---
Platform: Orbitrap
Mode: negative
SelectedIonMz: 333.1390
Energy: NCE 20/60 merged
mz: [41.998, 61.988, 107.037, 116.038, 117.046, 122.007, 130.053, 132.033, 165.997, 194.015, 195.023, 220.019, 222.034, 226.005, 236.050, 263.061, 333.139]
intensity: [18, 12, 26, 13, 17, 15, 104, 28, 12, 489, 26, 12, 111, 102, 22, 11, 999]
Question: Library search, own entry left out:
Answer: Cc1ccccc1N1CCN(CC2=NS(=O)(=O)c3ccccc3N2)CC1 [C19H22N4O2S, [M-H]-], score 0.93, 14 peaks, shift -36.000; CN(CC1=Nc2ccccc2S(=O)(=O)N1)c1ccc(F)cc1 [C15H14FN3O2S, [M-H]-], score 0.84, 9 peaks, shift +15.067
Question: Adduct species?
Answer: [M-H]-
Question: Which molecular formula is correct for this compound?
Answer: C16H22N4O2S
Question: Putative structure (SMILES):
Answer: O=S1(=O)N=C(CN2CCN(CC3CC3)CC2)Nc2ccccc21
